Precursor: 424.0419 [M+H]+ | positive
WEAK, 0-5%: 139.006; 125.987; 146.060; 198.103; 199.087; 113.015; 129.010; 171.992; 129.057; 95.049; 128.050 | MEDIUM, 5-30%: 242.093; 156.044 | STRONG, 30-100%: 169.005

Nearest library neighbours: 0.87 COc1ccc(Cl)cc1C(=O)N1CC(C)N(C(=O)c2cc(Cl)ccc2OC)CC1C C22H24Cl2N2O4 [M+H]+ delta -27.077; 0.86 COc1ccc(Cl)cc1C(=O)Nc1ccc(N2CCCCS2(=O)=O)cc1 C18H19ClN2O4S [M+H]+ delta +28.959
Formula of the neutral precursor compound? C18H19BrClN3O2
Assign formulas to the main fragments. 169.005 C8H6ClO2+; 125.987 C6H3ClO+; 113.015 C6H6Cl+
Report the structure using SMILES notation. COc1ccc(Cl)cc1C(=O)N1C2CCC1CC(n1cc(Br)cn1)C2
MS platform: Orbitrap ID-X
CE: NCE 60%
